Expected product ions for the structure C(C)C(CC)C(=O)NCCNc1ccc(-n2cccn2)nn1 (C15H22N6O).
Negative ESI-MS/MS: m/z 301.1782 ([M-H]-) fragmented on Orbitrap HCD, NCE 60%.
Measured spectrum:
41.9982 185
50.0033 117
64.0190 54
65.0142 66
67.0299 269
86.0609 32
92.0253 37
109.0520 173
114.0924 165
119.0363 69
131.0492 24
133.0521 42
160.0629 999
186.0787 20
203.1055 68
